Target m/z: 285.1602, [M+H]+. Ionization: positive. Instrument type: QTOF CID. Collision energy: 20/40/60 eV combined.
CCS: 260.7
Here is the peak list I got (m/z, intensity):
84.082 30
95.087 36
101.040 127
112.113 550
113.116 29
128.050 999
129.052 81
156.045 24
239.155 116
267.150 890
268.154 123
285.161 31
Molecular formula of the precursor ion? C17H21N2O2+
Diagnostic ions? 84.082 = tetrahydropyridinium (piperidine type)
Formula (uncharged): C17H20N2O2
Structure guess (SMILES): CC(O)C1CCCCN1C(=O)c1nccc2ccccc12
